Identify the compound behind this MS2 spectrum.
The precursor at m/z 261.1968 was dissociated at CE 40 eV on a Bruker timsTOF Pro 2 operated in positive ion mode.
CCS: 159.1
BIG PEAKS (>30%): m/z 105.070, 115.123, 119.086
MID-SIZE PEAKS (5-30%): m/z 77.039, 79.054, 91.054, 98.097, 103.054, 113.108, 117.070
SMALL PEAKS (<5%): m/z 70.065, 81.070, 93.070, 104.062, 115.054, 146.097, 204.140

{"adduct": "[M+H]+", "precursor_ion": "C16H25N2O+", "diagnostic_ions": "91.054 = benzyl/tropylium, 77.039 = phenyl", "formula": "C16H24N2O", "rdbe": "6", "smiles": "Cc1ccccc1CCC(=O)N1CC(C)NC(C)C1"}
